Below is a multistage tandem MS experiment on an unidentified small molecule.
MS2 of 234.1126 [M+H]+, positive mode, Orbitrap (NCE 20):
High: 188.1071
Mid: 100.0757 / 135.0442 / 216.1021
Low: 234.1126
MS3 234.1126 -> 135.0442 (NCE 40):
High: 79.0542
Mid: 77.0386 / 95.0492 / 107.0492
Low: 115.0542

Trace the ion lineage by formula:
C13H16NO3+ -(C5H9NO)-> C8H7O2+
{"formula": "C13H15NO3", "smiles": "O=C(O)C(c1ccccc1)N1CCCCC1=O"}
